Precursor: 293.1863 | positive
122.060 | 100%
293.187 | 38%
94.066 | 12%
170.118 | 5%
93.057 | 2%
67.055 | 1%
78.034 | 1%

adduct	[M+H]+
candidate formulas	C16H24N2O3 (+1.1 ppm), C14H26F2N2S (+1.9 ppm), C13H25FN2O4 (-2.8 ppm), C10H25N6O2P (+4.7 ppm), C14H21FN6 (-7.4 ppm); 13 CHNOPSFCl formulas within 10 ppm
formula	C16H24N2O3
smiles	COc1ccc(CN2CCCC2C2COCCC2O)cn1
instrument	Bruker timsTOF Pro 2
collision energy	stepped 20/40/60 eV
ccs	167.5
